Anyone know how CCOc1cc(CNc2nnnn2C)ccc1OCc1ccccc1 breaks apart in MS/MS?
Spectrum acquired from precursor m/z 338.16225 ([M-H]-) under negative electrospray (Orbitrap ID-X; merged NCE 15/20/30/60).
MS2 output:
42.00925:100 213.06904:3 246.09859:23 247.10645:13 338.16073:16
